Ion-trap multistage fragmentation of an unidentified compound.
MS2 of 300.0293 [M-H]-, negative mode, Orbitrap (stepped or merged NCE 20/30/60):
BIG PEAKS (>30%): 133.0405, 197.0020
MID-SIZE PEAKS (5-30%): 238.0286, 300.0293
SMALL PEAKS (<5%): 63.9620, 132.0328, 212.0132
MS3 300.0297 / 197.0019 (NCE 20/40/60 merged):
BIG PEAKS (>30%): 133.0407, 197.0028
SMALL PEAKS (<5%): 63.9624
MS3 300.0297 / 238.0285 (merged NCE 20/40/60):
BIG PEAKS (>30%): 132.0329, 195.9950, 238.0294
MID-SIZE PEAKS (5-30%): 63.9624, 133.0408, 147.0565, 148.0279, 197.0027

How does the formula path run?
C10H10N3O6S-, minus C3H5NO3 gives C7H5N2O3S-
C10H10N3O6S-, minus CH2O3 gives C9H8N3O3S-
1. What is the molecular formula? C10H11N3O6S
2. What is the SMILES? S(=O)(=O)(NC(CO)C(=O)O)c1ccc2[nH]c(=O)[nH]c2c1
